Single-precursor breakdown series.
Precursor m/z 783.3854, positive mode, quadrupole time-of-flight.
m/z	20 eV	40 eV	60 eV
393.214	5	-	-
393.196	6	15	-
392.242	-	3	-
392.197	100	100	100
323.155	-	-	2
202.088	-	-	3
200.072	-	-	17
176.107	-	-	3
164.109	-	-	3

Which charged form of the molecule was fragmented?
[2M+H]+
Annotated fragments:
392.197 C23H26N3O3+; 200.072 C12H10NO2+
Formula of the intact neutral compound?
C23H25N3O3
What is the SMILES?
CCCC(=O)Nc1cccc(CNC(=O)c2cc3ccc(OC)cc3nc2C)c1
